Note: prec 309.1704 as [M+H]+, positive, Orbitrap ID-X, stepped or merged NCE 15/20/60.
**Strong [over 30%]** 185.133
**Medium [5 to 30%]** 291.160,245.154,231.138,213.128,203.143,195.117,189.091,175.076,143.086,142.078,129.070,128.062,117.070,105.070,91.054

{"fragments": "185.133 C14H17+, 143.086 C11H11+, 128.062 C10H8+", "formula": "C17H24O5", "rdbe": "6", "class": "Lipids and lipid-like molecules > Prenol lipids > Terpene lactones", "groups": "ester, lactone, alcohol", "name": "Inulicin", "smiles": "C=C1C(=O)OC2CC(C)=C(C(C)CCCOC(C)=O)C(O)C12"}
